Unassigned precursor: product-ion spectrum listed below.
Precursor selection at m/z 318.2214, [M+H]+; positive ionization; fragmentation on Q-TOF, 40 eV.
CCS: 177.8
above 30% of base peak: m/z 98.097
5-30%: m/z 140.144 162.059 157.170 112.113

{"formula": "C15H31N3O2S", "smiles": "CC1CCCCN1CCCNS(=O)(=O)CC1CCNCC1"}
